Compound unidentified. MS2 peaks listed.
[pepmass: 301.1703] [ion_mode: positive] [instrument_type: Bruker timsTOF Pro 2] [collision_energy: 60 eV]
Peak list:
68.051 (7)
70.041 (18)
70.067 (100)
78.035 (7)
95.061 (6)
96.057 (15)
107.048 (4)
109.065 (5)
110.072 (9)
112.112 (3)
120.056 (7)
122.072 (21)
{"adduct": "[M+H]+", "formula": "C13H24N4O2S", "smiles": "CCCS(=O)(=O)N1CCCC1c1nncn1CC(C)C"}
